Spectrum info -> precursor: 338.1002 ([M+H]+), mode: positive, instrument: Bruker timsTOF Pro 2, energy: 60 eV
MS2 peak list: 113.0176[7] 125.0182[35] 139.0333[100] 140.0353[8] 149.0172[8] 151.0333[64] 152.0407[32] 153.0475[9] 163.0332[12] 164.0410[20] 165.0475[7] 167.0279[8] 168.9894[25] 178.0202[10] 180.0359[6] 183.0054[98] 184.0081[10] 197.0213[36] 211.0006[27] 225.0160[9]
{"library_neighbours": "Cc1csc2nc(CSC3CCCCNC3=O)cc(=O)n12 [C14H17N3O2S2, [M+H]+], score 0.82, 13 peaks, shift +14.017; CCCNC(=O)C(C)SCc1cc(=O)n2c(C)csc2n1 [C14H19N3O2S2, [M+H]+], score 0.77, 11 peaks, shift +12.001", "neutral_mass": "337.0919", "formula": "C15H19N3O2S2", "smiles": "Cc1csc2nc(CSCC(=O)NC3CCCC3)cc(=O)n12"}
